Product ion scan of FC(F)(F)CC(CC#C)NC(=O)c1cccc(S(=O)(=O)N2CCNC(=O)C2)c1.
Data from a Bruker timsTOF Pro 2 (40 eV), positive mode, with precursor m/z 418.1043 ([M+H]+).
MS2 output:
S above 30% of base peak: 105.034 [C7H5O+], 168.996, 267.044 [C11H11N2O4S+]
M 5-30%: 121.029, 191.081, 238.065 [C10H12N3O2S+], 239.049 [C10H11N2O3S+], 254.080 [C13H11F3NO+], 255.086, 269.041, 361.083 [C15H16F3N2O3S+], 390.109 [C16H19F3N3O3S+]
Ion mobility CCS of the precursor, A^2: 187.7
